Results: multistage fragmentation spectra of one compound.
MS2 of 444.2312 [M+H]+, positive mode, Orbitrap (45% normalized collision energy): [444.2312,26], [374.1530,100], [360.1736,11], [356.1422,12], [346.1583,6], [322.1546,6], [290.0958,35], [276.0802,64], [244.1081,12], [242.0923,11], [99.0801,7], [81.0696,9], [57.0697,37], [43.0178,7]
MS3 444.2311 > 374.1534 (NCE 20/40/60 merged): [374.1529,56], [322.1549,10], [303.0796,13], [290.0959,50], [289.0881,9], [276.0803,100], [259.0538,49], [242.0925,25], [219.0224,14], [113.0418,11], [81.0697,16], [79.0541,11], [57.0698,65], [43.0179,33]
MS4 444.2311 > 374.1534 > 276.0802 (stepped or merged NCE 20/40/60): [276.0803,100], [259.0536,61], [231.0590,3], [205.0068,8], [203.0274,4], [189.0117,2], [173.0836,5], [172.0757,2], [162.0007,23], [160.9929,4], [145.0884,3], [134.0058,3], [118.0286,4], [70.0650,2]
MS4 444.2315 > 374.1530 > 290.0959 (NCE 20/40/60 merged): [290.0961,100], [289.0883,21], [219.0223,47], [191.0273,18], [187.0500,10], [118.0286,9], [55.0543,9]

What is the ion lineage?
C24H34N3O3S+ -(C5H10)-> C19H24N3O3S+ -(C6H10O)-> C13H14N3O2S+
C24H34N3O3S+ -(C5H10)-> C19H24N3O3S+ -(C5H8O)-> C14H16N3O2S+
FORMULA	C24H33N3O3S
SMILES	CCCCCn1c(SCC(=O)C(C)(C)C)nc2cc(C(=O)N3CCCC3)ccc2c1=O
